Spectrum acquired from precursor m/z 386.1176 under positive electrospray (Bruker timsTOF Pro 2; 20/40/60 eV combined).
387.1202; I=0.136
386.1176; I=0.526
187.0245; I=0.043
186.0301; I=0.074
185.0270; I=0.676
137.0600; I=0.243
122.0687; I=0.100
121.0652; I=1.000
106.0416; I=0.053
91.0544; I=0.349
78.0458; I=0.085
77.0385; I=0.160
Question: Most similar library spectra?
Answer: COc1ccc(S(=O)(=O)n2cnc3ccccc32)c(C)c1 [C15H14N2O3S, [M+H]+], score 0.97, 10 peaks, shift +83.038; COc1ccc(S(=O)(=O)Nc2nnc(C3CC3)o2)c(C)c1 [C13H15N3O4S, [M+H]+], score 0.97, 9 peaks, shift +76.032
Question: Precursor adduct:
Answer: [M+H]+
Question: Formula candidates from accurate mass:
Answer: C19H19N3O4S (+1.8 ppm), C11H23F4N3O3S2 (-3.6 ppm), C15H12F5N7 (+7.5 ppm), C11H20FN5O7S (+9.3 ppm); 135 CHNOPSFCl formulas within 10 ppm
Question: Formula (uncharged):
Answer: C19H19N3O4S
Question: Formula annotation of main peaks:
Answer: 185.0270 C8H9O3S+; 121.0652 C8H9O+; 91.0544 C7H7+; 78.0458 C6H6+; 77.0385 C6H5+
Question: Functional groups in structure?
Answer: methoxy; sulfonamide; benzene ring
Question: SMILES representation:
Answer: COc1ccc(S(=O)(=O)Nc2nnc(-c3ccc4c(c3)CCC4)o2)c(C)c1
Question: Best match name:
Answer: N-[5-(2,3-dihydro-1H-inden-5-yl)-1,3,4-oxadiazol-2-yl]-4-methoxy-2-methylbenzene-1-sulfonamide
